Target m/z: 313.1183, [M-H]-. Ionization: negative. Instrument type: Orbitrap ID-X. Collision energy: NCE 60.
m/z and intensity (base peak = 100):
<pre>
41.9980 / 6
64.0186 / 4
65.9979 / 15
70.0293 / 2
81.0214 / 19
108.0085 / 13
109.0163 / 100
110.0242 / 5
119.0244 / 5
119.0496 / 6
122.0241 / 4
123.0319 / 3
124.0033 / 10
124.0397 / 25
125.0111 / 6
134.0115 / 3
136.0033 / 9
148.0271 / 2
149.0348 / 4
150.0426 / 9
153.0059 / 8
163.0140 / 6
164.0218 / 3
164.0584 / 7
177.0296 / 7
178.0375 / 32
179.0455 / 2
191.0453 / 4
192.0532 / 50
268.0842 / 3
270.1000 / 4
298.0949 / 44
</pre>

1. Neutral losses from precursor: CH3 (a methyl radical) to 298.0949
2. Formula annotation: C17H18N2O4
3. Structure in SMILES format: COc1c[nH]c(C(=O)N2CCOC(c3ccccc3)C2)cc1=O
